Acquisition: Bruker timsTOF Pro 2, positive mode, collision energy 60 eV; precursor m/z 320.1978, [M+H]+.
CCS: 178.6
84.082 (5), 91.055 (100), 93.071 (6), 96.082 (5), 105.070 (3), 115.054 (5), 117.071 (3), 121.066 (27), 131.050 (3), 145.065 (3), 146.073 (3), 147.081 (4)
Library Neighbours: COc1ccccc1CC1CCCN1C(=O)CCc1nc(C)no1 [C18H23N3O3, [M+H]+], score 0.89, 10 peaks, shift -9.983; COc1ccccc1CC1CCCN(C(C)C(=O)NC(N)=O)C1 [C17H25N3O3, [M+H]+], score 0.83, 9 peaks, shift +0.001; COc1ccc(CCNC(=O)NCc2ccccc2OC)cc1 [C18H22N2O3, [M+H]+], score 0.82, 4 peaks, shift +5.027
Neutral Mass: 319.1896
Candidate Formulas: C17H25N3O3 (+2.9 ppm), C15H22FN7 (-4.9 ppm), C10H22FN9O2 (+7.8 ppm); 17 CHNOPSFCl formulas within 10 ppm
Formula: C17H25N3O3
Smiles: C(C(=O)NC(=O)NC)N1CCCC(Cc2ccccc2OC)C1
